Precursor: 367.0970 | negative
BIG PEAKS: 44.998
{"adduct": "[M+HCOO]-", "neutral_mass": "322.0987", "formula": "C15H18N2O4S", "smiles": "CNC(=O)C1CCCN(S(=O)(=O)c2cccc3ccoc23)C1", "instrument": "Orbitrap ID-X", "collision_energy": "NCE 20"}
